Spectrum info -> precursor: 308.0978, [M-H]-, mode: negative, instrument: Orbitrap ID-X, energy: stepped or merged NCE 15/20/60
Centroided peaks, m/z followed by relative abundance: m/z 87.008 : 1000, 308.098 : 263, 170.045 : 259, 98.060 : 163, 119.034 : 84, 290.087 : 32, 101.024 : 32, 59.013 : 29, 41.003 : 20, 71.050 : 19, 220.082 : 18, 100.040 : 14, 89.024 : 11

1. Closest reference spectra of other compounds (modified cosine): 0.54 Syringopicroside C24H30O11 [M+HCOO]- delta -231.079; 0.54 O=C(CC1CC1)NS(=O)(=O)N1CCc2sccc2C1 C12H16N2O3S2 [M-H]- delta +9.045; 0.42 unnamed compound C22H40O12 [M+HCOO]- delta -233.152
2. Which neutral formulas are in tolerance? C17H21Cl2N (-0.1 ppm), C11H18F2N3O3P (-1.0 ppm), C14H17FN3O2P (+2.7 ppm), C11H19NO9 (-2.9 ppm), C14H22Cl2FNO (-3.8 ppm); 19 CHNOPSFCl formulas within 5 ppm
3. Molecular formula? C11H19NO9
4. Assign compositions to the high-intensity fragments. 170.045 C7H8NO4-; 98.060 C5H8NO-; 87.008 C3H3O3-
5. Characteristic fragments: 59.013 = acetate or sugar cross-ring ion
6. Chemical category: Carbohydrates and carbohydrate conjugates
7. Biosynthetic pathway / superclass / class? Carbohydrates > Aminosugars and aminoglycosides > Aminosugars
8. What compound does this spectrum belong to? N-acetylneuraminic acid
9. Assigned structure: C(C)(=O)NC1C(O)CC(O)(C(=O)O)OC1C(O)C(O)CO
10. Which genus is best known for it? Homo
